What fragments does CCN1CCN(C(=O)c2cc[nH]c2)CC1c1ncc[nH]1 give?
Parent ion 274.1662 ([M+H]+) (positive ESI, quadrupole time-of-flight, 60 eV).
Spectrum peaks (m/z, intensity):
83.061 5
84.069 10
84.081 13
94.029 100
113.108 13
Ion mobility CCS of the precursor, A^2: 159.4
